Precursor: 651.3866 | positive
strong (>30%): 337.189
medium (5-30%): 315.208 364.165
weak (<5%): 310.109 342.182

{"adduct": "[2M+Na]+", "neutral_mass": "314.1994", "formula": "C19H26N2O2", "smiles": "Cc1ccc(CC2CCCN(C(=O)C3CCC(=O)NC3)C2)cc1", "instrument": "Bruker timsTOF Pro 2", "collision_energy": "20/40/60 eV combined", "ccs": "252.4"}
